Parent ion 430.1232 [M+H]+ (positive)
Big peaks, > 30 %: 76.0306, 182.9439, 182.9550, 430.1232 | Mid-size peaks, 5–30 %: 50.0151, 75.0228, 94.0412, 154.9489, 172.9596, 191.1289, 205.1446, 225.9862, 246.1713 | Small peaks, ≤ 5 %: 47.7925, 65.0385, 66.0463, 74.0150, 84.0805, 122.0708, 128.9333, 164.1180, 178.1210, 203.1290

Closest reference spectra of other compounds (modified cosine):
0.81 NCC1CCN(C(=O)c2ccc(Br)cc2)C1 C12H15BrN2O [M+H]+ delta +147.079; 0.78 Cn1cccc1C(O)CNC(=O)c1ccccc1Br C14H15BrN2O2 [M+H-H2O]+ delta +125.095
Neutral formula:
C20H24BrN5O
Which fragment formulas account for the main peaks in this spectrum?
182.9439 C7H4BrO+; 76.0306 C6H4+; 75.0228 C6H3+
Notable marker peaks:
84.0805 = tetrahydropyridinium (piperidine type)
Any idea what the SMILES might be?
O=C(c1ccccc1Br)N1CCN(c2ccc(N3CCCCC3)nn2)CC1
Instrument:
Orbitrap ID-X, MSn scans merged into one pseudo-MS2
CE:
NCE 20/40/60 merged
